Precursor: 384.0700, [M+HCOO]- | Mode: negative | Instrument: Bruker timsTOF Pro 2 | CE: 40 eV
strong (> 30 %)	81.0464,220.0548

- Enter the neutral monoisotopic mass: 339.0711
- what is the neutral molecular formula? C14H17N3O3S2
- What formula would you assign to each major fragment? 220.0548 C10H10N3OS-; 81.0464 C4H5N2-
- Give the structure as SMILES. Cc1c(C(=O)NCc2ccsc2)cnn1C1CCS(=O)(=O)C1
